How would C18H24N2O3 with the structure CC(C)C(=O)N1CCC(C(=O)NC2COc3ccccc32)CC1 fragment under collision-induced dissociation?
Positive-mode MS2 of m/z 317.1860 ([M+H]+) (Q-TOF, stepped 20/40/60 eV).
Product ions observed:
# mass/charge, Intensity (%), ion
84.081, 11, C5H10N+
91.055, 88, C7H7+
112.076, 76, C6H10NO+
119.050, 90, C8H7O+
129.103, 50, C6H13N2O+
182.118, 6, C10H16NO2+
199.145, 100, C10H19N2O2+
317.187, 10, C18H25N2O3+
